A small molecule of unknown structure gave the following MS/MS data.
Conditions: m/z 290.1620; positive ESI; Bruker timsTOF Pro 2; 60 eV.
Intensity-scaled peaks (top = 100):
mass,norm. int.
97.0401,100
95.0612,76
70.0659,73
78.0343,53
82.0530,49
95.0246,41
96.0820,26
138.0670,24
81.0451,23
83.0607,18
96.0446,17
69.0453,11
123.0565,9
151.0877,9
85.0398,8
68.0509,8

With [M+H]+ as the ion type, we get M = 290.1620 - 1.0073 = 289.1547.
Formula: C14H19N5O2, +2.9 ppm, RDBE 8 (one of 13 candidates at 10 ppm).
The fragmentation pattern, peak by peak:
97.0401 C4H5N2O+, loss of C10H15N3O
96.0820 C6H10N+, loss of C8H10N4O2
95.0612 C5H7N2+, loss of C9H13N3O2
95.0246 C4H3N2O+, loss of C10H17N3O
82.0530 C4H6N2+, loss of C10H14N3O2
78.0343 C5H4N+, loss of C9H16N4O2
70.0659 C4H8N+, loss of C10H12N4O2; pyrrolinium (proline/pyrrolidine immonium)
Q: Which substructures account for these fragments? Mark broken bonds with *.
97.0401 *c1noc(CC)n1
95.0612 *CCn1ccnc1
95.0246 *c1noc(CC)n1
82.0530 *Cn1ccnc1
Compound: C1CCN(C(=O)CCn2ccnc2)C1c1noc(CC)n1; Formula: C14H19N5O2
